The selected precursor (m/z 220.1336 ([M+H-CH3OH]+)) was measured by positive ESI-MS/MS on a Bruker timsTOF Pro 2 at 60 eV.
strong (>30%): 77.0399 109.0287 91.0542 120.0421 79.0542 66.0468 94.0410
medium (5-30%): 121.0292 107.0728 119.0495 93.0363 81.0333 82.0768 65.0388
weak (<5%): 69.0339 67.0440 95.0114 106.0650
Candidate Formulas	C14H21NO3 (+1.6 ppm), C11H22FNO4 (-3.0 ppm), C8H22N5O2P (+5.7 ppm), C7H18FN7O2 (+7.7 ppm), C12H18FN5 (-8.3 ppm); 8 CHNOPSFCl formulas within 10 ppm
Formula	C14H21NO3
Fragments	109.0287 C6H5O2+; 91.0542 C7H7+; 77.0399 C6H5+
Smiles	COCC(NC(=O)c1occc1C(C)C)C1CC1
